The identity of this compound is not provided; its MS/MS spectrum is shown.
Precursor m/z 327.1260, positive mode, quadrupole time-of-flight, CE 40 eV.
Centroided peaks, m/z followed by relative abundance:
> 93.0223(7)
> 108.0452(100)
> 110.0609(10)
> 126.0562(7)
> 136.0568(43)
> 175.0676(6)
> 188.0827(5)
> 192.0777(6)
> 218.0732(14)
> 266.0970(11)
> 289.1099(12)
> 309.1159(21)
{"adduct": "[M+H]+", "neutral_losses": "H2O (water) to 309.1159", "formula": "C17H15FN4O2", "name": "N-[1-(2-fluorophenyl)-5-methyl-1H-pyrazol-4-yl]-4-methoxypyridine-2-carboxamide", "smiles": "c1(NC(=O)c2cc(OC)ccn2)cnn(-c2ccccc2F)c1C"}
